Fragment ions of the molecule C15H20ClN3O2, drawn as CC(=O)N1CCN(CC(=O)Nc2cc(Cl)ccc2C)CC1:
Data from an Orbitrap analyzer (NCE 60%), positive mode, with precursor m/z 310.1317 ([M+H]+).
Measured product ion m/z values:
Tall (>30%) at m/z 99.0914.
Medium (5-30%) at m/z 44.0493,56.0493,70.0649,82.0648,86.0597,112.0754,141.1020.
Short (<5%) at m/z 58.0649,84.0679.
